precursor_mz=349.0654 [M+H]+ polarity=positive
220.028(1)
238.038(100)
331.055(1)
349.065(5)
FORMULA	C16H11ClF2N4O
PRECURSOR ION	C16H12ClF2N4O+
SMILES	Cc1nc(C(=O)Nc2cc(F)cc(F)c2)nn1-c1cccc(Cl)c1
INSTRUMENT	Orbitrap ID-X
COLLISION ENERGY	NCE 30%
